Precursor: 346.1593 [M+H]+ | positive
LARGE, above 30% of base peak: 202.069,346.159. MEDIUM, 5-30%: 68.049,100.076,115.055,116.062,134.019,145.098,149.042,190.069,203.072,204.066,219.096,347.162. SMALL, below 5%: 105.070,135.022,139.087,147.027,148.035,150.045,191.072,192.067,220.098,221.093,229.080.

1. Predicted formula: C18H23N3O2S
2. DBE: 9
3. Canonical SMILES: COC1CNC(C(=O)NCCc2nc(-c3ccccc3)c(C)s2)C1
4. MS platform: Bruker timsTOF Pro 2
5. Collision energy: 20/40/60 eV combined
6. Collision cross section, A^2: 180.8
